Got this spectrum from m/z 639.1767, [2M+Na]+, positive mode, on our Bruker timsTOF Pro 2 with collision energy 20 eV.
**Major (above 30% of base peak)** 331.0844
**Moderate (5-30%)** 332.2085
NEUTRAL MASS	308.0943
FORMULA	C13H16N4O3S
